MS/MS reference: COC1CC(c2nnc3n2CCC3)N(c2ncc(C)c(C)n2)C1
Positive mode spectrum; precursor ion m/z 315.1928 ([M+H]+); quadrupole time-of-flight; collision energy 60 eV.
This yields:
peak	ProductMz	relative abundance	label
1	174.1031	1000	C10H12N3+
2	93.0455	230	C5H5N2+
3	147.0920	93	C9H11N2+
4	133.0766	37	C8H9N2+
5	107.0611	32	C6H7N2+
6	132.0689	26	C8H8N2+
7	80.0504	25	C5H6N+
8	110.0718	25	C5H8N3+
9	82.0659	24	C5H8N+
Ion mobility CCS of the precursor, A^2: 176.3
